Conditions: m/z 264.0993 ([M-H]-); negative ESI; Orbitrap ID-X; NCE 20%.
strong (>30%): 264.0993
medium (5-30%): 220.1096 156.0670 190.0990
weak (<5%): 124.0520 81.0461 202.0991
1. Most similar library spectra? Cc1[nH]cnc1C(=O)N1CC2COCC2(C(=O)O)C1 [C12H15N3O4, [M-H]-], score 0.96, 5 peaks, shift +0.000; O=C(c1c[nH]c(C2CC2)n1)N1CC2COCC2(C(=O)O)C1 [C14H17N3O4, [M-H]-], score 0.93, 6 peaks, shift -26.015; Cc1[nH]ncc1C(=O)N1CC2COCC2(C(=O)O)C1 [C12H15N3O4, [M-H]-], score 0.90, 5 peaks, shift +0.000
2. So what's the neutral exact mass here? 265.1063
3. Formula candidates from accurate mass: C12H15N3O4 (+1.2 ppm), C10H17F2N3OS (+2.0 ppm), C15H14F3N (-4.7 ppm); 7 CHNOPSFCl formulas within 5 ppm
4. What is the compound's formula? C12H15N3O4
5. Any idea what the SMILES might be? Cc1nc(C(=O)N2CC3COCC3(C(=O)O)C2)c[nH]1
